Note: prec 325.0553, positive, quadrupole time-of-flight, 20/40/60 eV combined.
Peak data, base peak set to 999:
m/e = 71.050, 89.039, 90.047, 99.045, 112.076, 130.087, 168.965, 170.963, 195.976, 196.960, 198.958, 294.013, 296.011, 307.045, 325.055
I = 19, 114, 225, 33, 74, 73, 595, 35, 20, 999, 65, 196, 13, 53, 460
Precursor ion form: [M+H]+
Anyone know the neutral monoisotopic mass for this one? 324.0473
Annotated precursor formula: C14H18BrN2O2+
Annotated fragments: 307.045 C14H16BrN2O+, 294.013 C13H13BrNO2+, 196.960 C8H6BrO+, 168.965 C7H6Br+, 112.076 C6H10NO+, 90.047 C7H6+, 89.039 C7H5+
Formula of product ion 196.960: C8H6BrO+
Precursor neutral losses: H2O (water) to 307.045; CH5N (methylamine) to 294.013
From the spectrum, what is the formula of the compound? C14H17BrN2O2
Number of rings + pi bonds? 7
Which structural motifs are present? amide; lactam; benzene ring; aryl bromide
Annotation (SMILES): Cc1cc(Br)cc(C(=O)NC2CCC(=O)N(C)C2)c1
